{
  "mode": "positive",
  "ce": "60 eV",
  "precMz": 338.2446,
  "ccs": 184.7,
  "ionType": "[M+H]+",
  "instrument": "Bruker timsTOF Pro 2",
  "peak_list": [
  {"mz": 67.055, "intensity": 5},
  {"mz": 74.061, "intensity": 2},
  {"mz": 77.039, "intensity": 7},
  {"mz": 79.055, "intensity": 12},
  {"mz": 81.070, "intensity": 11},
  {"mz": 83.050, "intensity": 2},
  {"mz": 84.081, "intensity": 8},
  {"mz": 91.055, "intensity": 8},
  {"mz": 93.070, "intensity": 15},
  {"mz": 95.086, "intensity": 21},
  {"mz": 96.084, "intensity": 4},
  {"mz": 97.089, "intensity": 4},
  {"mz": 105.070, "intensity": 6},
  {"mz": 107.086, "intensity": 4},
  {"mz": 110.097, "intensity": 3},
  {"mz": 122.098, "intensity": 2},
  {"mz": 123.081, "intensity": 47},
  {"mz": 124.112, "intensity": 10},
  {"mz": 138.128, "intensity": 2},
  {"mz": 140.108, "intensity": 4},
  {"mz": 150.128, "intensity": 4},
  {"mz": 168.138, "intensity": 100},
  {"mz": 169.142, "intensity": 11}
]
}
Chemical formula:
C18H31N3O3
Which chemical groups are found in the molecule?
amide, tertiary amine, piperidine
Top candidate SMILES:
CC(=O)NC1CCCN(C(=O)CN2CCCC3(CCOCC3)C2)C1
Record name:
N-[1-(2-{9-oxa-2-azaspiro[5.5]undecan-2-yl}acetyl)piperidin-3-yl]acetamide
